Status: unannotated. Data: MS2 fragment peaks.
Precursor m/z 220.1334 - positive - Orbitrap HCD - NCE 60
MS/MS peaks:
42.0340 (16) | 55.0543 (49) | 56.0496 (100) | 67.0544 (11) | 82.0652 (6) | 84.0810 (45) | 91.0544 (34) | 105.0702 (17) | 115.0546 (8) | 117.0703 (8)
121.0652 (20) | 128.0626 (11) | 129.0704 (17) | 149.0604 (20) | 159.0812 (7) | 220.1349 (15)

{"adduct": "[M+H]+", "neutral_mass": "219.1259", "precursor_ion": "C13H18NO2+", "fragments": "84.0810 C5H10N+, 56.0496 C3H6N+, 55.0543 C4H7+", "diagnostic_ions": "91.0544 = benzyl/tropylium; 84.0810 = tetrahydropyridinium (piperidine type)", "formula": "C13H17NO2", "rdbe": "6", "class": "Organoheterocyclic compounds / Piperidines", "groups": "ester; methoxy; secondary amine; benzene ring; piperidine", "smiles": "C1(c2ccc(C(=O)OC)cc2)CCNCC1"}
